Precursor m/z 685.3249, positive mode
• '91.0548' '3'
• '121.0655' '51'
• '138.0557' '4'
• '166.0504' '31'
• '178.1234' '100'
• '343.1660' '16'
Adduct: [2M+H]+
Neutral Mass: 342.1580
Formula: C19H22N2O4
Diagnostic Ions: 91.0548 = benzyl/tropylium
Groups: amide; methoxy; benzene ring; pyridine
Smiles: COc1ccccc1CN(C(=O)Cn1c(C)cc(O)cc1=O)C1CC1
Instrument: Bruker timsTOF Pro 2
Collision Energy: 20/40/60 eV combined
Ccs: 256.8
